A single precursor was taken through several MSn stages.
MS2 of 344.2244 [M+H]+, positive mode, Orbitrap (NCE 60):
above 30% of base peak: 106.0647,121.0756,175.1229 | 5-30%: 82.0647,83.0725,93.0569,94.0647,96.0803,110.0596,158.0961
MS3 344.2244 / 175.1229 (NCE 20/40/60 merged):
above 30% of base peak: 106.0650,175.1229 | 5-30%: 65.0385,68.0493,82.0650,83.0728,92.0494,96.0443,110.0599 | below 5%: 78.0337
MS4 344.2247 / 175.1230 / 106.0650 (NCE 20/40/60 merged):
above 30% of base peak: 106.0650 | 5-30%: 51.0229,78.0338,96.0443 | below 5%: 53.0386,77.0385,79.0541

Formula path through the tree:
C19H27FN5+, minus C8H12FN3 gives C11H15N2+, minus C4H7N gives C7H8N+
formula	C19H26FN5
smiles	N1(Cc2ccccn2)CCCC(N(C)c2ncnc(C(C)C)c2F)C1
